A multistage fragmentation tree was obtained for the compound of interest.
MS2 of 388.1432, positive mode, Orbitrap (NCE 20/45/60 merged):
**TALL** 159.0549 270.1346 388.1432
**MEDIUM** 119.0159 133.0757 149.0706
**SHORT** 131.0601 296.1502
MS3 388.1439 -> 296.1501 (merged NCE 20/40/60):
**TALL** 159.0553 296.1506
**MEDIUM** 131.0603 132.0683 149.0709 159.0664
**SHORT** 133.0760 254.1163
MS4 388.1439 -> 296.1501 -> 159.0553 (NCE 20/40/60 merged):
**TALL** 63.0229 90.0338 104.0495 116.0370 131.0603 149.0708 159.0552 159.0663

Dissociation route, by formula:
C18H22N5O3S+ -(C2H4O2S)-> C16H18N5O+ -(C7H11N3)-> C9H7N2O+
Q: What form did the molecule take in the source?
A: [M+H]+
Q: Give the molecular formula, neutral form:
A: C18H21N5O3S
Q: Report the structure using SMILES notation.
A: Cc1nn(C2CCS(=O)(=O)C2)c(C)c1NC(=O)c1ccc2c(c1)ncn2C
